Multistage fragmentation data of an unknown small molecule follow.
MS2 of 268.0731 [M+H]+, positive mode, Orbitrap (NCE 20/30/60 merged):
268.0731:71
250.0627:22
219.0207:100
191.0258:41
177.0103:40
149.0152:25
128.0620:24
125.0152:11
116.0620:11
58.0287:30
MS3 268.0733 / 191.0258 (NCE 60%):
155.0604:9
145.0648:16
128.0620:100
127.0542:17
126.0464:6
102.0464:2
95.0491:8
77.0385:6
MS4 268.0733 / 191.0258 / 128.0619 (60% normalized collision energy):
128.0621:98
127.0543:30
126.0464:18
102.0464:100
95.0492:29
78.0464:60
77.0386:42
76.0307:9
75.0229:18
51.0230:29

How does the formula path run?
C13H15ClNO3+, minus C2H7NO2 gives C11H8ClO+, minus CClO gives C10H8+
State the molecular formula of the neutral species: C13H14ClNO3. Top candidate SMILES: N1(C)C(=O)CCC(C(=O)O)C1c1cccc(Cl)c1.
